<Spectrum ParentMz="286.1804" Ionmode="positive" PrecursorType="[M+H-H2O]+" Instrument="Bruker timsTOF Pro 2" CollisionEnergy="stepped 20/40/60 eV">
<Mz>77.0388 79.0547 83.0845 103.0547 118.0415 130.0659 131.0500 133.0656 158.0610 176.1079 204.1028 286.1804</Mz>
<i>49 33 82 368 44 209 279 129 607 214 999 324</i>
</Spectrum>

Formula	C18H25NO3
Smiles	CCN(C(=O)CCc1ccccc1C(=O)O)C1CCCCC1
Name	2-{2-[cyclohexyl(ethyl)carbamoyl]ethyl}benzoic acid
